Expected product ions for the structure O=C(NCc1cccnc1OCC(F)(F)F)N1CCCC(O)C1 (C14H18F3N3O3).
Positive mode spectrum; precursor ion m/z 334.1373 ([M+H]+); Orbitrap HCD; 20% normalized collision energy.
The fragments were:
m/z        intensità
---------------------
102.091    100
84.081     41
334.137    27
128.071    25
207.074    16
190.047    15
302.100    4
146.081    3
169.041    3
273.122    3
